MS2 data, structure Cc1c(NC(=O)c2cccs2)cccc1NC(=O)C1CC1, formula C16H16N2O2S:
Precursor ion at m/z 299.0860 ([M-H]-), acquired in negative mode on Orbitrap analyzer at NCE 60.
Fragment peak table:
MZ 41.9980 INT 2 [CNO-]
MZ 56.9799 INT 3
MZ 82.9954 INT 100 [C4H3S-]
MZ 147.0556 INT 38 [C8H7N2O-]
MZ 197.0711 INT 16 [C12H9N2O-]
MZ 215.0815 INT 18 [C12H11N2O2-]
